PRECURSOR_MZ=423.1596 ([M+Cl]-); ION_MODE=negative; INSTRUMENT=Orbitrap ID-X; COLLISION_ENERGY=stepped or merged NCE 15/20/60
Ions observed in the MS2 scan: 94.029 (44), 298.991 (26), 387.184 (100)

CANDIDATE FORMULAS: C17H29ClF4N2O (-0.7 ppm), C23H24N4O2 (+0.7 ppm), C13H22F2N10O2 (+1.7 ppm), C14H33ClN4O4S (-2.3 ppm); 46 CHNOPSFCl formulas within 5 ppm
FORMULA: C23H24N4O2
NEUTRAL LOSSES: ClH (hydrogen chloride) to 387.184
SMILES: Cc1ccc(Cc2ccccn2)cc1NC(=O)c1cncc(N2CCOCC2)c1
